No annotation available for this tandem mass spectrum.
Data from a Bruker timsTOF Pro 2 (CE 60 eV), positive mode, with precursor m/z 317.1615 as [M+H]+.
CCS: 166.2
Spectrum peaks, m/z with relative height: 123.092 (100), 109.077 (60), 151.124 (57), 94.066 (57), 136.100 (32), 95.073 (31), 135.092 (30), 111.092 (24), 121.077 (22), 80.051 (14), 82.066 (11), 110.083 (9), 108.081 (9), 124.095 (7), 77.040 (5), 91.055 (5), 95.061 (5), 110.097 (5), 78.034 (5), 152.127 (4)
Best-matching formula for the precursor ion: C16H21N4O3+
Assigned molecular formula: C16H20N4O3
Canonical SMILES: Cc1nn(C)c(C)c1CC(C)NC(=O)c1cccc(C(=O)O)n1
